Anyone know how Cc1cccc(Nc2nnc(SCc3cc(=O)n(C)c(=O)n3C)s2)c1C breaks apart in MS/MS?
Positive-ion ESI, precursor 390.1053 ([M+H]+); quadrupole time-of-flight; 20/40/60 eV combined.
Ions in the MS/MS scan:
105.0700 18 C8H9+
117.0574 16
131.0715 11
146.0842 24
154.0739 12
155.0820 26 C7H11N2O2+
164.0524 82
179.0640 12
185.0384 26
206.0750 22 C10H12N3S+
218.0749 11
390.1056 100 C17H20N5O2S2+
Collision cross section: 187.3
